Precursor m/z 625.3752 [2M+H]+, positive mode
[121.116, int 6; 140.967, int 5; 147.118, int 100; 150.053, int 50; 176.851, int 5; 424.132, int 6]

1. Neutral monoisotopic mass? 312.1838
2. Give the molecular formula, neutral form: C19H24N2O2
3. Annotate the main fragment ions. 150.053 C8H8NO2+, 147.118 C11H15+
4. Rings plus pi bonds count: 9
5. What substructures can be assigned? amide; benzene ring; pyridine
6. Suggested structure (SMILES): CCc1ccc(C(C)(C)NC(=O)Cn2ccc(C)cc2=O)cc1
7. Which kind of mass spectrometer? Bruker timsTOF Pro 2
8. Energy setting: 60 eV
9. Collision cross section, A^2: 238.5
